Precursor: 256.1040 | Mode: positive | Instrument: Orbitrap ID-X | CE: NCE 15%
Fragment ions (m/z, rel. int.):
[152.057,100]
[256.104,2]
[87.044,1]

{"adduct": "[M+H]+", "formula": "C9H13N5O4", "precursor_ion": "C9H14N5O4+", "fragments": "152.057 C5H6N5O+", "class": "Imidazopyrimidines / Purines and purine derivatives", "np_class": "Alkaloids; Pseudoalkaloids; pteridine alkaloids", "groups": "alcohol; imidazole; pyrimidine", "name": "Ganciclovir", "smiles": "Nc1nc(=O)c2ncn(COC(CO)CO)c2[nH]1", "reported_from": "Homo sapiens, Acremonium persicinum"}
